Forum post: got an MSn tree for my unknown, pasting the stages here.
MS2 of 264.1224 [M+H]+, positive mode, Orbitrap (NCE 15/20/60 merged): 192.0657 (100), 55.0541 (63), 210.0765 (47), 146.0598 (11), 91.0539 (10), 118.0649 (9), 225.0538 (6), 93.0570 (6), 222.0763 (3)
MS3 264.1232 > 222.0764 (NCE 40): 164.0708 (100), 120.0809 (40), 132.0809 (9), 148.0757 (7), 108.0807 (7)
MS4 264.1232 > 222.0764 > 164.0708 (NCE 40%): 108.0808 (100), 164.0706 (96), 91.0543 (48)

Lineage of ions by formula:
C14H18NO4+ -(C3H6)-> C11H12NO4+ -(C2H2O2)-> C9H10NO2+
FORMULA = C14H17NO4
NAME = 3-[2-(cyclopropylmethoxy)acetamido]-4-methylbenzoic acid
SMILES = Cc1ccc(C(=O)O)cc1NC(=O)COCC1CC1
